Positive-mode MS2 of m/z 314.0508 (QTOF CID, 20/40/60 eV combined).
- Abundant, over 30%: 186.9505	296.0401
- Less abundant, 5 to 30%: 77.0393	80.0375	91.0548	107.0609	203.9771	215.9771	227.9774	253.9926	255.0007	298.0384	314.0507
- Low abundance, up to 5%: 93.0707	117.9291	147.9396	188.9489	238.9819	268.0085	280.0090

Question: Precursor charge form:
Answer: [M+H]+
Question: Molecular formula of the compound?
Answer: C12H16BrN3O2
Question: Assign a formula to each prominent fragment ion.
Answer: 296.0401 C12H15BrN3O+; 215.9771 C6H7BrN3O+; 186.9505 C5H4BrN2O+
Question: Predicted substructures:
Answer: alcohol; methoxy; pyrrolidine; pyrimidine; aryl bromide
Question: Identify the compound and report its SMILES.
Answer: COc1nc(N2CCC(O)(C3CC3)C2)ncc1Br
Question: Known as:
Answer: 1-(5-bromo-4-methoxypyrimidin-2-yl)-3-cyclopropylpyrrolidin-3-ol
